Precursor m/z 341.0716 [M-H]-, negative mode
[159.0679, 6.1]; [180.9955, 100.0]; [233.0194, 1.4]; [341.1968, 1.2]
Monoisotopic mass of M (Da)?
342.0787
Possible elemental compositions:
C9H19F4N2O3PS (-0.4 ppm), C16H14N4O3S (+0.6 ppm), C13H20F2O4S2 (+5.2 ppm), C12H16F2O9 (+7.7 ppm); 102 CHNOPSFCl formulas within 10 ppm
Which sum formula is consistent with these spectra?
C16H14N4O3S
Fragment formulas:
180.9955 C8H5O3S-; 159.0679 C8H7N4-
Suggested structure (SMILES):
CS(=O)(=O)c1ccccc1C(=O)Nc1cccc(-c2nnc[nH]2)c1
Instrument:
Bruker timsTOF Pro 2
Which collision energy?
20/40/60 eV combined
Collision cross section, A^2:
186.4
